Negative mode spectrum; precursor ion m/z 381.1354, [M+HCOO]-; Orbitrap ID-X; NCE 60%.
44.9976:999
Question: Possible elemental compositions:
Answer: C18H21FO5 (-0.3 ppm), C9H23F2N4O5P (-0.6 ppm), C14H20N6O2S (+1.0 ppm), C11H18F2N6O4 (+4.3 ppm), C8H23Cl2FN8O (+4.8 ppm); 31 CHNOPSFCl formulas within 5 ppm
Question: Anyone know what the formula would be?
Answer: C14H20N6O2S
Question: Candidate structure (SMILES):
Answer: Cc1nnc2ccc(N3CC(CN(C)S(=O)(=O)C4CC4)C3)nn12
Question: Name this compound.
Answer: N-methyl-N-[(1-{3-methyl-[1,2,4]triazolo[4,3-b]pyridazin-6-yl}azetidin-3-yl)methyl]cyclopropanesulfonamide
